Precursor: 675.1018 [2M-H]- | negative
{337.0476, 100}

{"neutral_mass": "338.0548", "formula": "C12H13F3N2O4S", "instrument": "Bruker timsTOF Pro 2", "collision_energy": "20 eV", "ccs": "231.9"}
